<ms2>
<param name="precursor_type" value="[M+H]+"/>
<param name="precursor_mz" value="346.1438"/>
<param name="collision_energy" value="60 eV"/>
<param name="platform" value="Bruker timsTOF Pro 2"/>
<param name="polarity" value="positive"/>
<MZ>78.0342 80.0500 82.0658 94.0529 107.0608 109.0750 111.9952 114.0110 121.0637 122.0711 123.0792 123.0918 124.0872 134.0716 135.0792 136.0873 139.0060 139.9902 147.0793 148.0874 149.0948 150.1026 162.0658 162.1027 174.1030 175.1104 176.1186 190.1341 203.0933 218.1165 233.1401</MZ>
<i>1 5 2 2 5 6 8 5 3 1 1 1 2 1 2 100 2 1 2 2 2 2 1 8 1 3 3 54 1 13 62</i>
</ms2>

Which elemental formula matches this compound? C17H20ClN5O. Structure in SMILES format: CCc1cc(N2CCC(NC(=O)c3ncccc3Cl)CC2)ncn1.
